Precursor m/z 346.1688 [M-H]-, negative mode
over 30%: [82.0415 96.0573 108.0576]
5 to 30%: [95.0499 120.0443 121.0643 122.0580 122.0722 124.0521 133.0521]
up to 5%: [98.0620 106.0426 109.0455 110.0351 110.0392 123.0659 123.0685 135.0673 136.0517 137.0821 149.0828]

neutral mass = 347.1758
candidate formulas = C17H22FN5O2 (+0.9 ppm), C19H26ClN3O (-1.0 ppm), C16H29NO5S (-1.6 ppm), C17H25N5OS (-5.5 ppm), C15H21F4N5 (+8.0 ppm); 37 CHNOPSFCl formulas within 10 ppm
formula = C17H22FN5O2
fragments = 133.0521 C6H5N4-; 124.0521 C5H6N3O-; 122.0722 C6H8N3-; 96.0573 C4H6N3-; 82.0415 C3H4N3-
rdbe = 9
smiles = C(Cc1ccc(F)cc1)NC(=O)CN1CCOC(c2nc(C)n[nH]2)C1
instrument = Bruker timsTOF Pro 2
collision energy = 60 eV
ccs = 180.6
